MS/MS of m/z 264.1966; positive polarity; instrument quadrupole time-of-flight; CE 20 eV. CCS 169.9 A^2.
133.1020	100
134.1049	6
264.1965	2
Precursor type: [M+H]+. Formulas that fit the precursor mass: C16H25NO2 (+3.0 ppm), C9H22FN7O (+8.9 ppm), C13H29NO2S (-9.8 ppm); 6 CHNOPSFCl formulas within 10 ppm. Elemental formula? C16H25NO2. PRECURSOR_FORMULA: C16H26NO2+. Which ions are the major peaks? 133.1020 C10H13+. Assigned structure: Cc1cc(C)c(CNCC2(O)CCOCC2)cc1C. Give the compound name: 4-({[(2,4,5-trimethylphenyl)methyl]amino}methyl)oxan-4-ol.
